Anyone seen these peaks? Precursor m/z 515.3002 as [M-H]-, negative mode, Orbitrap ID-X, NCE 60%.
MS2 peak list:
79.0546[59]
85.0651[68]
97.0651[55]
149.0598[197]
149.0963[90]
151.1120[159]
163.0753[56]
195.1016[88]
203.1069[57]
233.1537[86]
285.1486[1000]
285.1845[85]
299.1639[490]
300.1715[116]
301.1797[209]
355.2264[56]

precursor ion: C30H43O7-
formula: C30H44O7
class: Triterpenoids
np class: Terpenoids / Triterpenoids / Lanostane, Tirucallane and Euphane triterpenoids
groups: carboxylic acid, ketone, alcohol, steroid-type tetracycle
smiles: CC(CC(=O)CC(C)C1CC(O)C2(C)C3=C(C(=O)CC12C)C1(C)CCC(=O)C(C)(C)C1CC3O)C(=O)O
name: Ganoderic acid A
